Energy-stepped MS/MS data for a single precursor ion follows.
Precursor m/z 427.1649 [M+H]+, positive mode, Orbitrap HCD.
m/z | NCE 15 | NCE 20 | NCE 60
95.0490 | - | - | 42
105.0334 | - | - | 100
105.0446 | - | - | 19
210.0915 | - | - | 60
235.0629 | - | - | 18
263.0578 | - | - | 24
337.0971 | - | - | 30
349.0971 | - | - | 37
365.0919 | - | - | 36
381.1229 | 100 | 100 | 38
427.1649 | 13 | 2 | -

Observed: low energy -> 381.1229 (C24H17N2O3+) base peak; high energy -> 105.0334 (C7H5O+) base peak.
{"fragments": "381.1229 C24H17N2O3+; 365.0919 C23H13N2O3+; 349.0971 C23H13N2O2+; 337.0971 C22H13N2O2+; 105.0334 C7H5O+; 95.0490 C6H7O+", "formula": "C26H22N2O4", "smiles": "CCOC(=O)c1nn(-c2cccc(OC)c2)c(-c2ccccc2)c1C(=O)c1ccccc1"}
